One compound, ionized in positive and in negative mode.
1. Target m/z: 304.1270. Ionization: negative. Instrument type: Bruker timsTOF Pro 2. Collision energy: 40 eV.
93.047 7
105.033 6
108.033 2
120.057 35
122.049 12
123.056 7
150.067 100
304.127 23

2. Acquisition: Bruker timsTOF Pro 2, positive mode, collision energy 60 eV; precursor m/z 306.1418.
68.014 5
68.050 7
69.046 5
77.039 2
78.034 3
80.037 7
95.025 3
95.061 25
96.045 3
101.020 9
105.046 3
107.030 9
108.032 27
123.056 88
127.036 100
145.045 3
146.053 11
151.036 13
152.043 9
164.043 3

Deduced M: 305.1343 from 304.1270 as [M-H]-; 305.1345 from 306.1418 as [M+H]+.
1. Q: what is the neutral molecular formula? C16H17F2N3O
2. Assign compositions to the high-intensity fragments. from the [M-H]- precursor, 150.067 C7H8N3O-; 123.056 C6H7N2O-; 122.049 C6H6N2O-; 120.057 C6H6N3-
3. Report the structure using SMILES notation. CCc1[nH]ncc1C(=O)N1CC(Cc2ccc(F)c(F)c2)C1
